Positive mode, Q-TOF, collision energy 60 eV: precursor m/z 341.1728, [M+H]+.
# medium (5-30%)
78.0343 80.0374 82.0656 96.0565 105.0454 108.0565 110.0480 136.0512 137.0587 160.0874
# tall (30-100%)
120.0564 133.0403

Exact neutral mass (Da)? 340.1648. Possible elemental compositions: C17H20N6O2 (+2.2 ppm), C15H30FO3PS (+5.3 ppm), C22H20N4 (-9.6 ppm); 49 CHNOPSFCl formulas within 10 ppm. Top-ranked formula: C17H20N6O2. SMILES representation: c1cc(C(=O)NCC2CC(OC)CN2c2ccncn2)n(C)c1C#N.
